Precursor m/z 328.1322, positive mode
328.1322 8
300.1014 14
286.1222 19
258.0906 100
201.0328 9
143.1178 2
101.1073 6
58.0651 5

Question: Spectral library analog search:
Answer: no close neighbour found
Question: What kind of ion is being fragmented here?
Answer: [M+H]+
Question: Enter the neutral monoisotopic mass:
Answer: 327.1253
Question: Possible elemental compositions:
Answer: C12H23FNO6P (+0.7 ppm), C14H21N3O4S (-1.1 ppm), C14H18F5NO2 (-2.6 ppm); 24 CHNOPSFCl formulas within 5 ppm
Question: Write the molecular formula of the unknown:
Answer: C14H21N3O4S
Question: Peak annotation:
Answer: 300.1014 C12H18N3O4S+, 286.1222 C12H20N3O3S+, 258.0906 C10H16N3O3S+, 201.0328 C7H9N2O3S+, 101.1073 C5H13N2+
Question: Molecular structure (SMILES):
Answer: CCOc1ccncc1S(=O)(=O)N1CCCN(C(C)=O)CC1
Question: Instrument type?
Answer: Orbitrap ID-X
Question: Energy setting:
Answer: NCE 30
